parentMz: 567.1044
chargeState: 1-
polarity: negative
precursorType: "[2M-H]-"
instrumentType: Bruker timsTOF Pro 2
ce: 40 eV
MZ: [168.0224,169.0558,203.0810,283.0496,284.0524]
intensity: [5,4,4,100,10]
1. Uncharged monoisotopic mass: 284.0564
2. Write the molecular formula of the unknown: C12H13ClN2O4
3. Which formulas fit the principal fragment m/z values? 283.0496 C12H12ClN2O4-; 203.0810 C11H11N2O2-; 168.0224 C8H7ClNO-
4. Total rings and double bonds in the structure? 7
5. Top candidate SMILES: CC(=O)Nc1ccc(Cl)c(C(=O)NC(C)C(=O)O)c1
